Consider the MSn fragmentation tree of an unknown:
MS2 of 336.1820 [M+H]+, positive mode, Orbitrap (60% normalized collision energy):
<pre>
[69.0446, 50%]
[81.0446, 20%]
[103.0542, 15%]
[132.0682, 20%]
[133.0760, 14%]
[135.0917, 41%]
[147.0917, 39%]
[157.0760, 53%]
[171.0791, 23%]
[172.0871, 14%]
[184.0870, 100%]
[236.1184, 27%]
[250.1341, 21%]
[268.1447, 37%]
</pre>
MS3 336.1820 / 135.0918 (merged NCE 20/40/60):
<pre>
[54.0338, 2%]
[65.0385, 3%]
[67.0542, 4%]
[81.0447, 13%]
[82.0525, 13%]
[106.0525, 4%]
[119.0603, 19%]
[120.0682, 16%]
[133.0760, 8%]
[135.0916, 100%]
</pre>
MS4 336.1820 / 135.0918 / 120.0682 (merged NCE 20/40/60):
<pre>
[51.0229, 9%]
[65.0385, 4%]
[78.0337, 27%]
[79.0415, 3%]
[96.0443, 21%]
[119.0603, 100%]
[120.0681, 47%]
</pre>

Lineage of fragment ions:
C19H22N5O+, minus C11H11N3O gives C8H11N2+, minus CH3 gives C7H8N2+
- Empirical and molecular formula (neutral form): C19H21N5O
- Identify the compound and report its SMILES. OC(c1ncc[nH]1)C1CCN(c2cnc(-c3ccccc3)cn2)CC1
